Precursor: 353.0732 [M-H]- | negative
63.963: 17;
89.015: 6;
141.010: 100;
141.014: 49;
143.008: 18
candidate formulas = C16H19ClN2O3S (0.0 ppm), C13H22O7S2 (-0.6 ppm), C10H19F4N2O3PS (+4.1 ppm), C10H19Cl2F3N4O2 (-9.1 ppm); 126 CHNOPSFCl formulas within 10 ppm
formula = C16H19ClN2O3S
fragments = 63.963 O2S-
smiles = CCCOc1cc(C)c(Cl)cc1S(=O)(=O)NCc1ccccn1
instrument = Bruker timsTOF Pro 2
collision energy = 60 eV
ccs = 182.4
